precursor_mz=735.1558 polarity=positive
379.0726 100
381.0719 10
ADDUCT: [2M+Na]+
FORMULA: C18H16N2O4S
FRAGMENTS: 379.0726 C18H16N2NaO4S+
INSTRUMENT: Bruker timsTOF Pro 2
COLLISION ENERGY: stepped 20/40/60 eV
CCS: 255.5
